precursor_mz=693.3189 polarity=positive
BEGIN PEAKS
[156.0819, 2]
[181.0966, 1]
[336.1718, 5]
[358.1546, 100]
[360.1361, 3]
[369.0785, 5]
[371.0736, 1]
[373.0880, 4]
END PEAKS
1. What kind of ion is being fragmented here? [2M+Na]+
2. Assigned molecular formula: C17H22FN3O3
3. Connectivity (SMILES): Cc1noc(C)c1CC(C)NC(=O)NCCOc1cccc(F)c1
4. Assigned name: 3-[1-(3,5-dimethyl-1,2-oxazol-4-yl)propan-2-yl]-1-[2-(3-fluorophenoxy)ethyl]urea
5. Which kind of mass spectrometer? Bruker timsTOF Pro 2
6. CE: stepped 20/40/60 eV
7. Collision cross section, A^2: 248.2
